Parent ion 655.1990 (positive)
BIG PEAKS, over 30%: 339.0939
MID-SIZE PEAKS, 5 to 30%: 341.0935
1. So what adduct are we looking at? [2M+Na]+
2. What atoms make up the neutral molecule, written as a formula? C17H17FN2OS
3. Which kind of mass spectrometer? Bruker timsTOF Pro 2
4. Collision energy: 40 eV
5. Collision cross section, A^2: 246.8
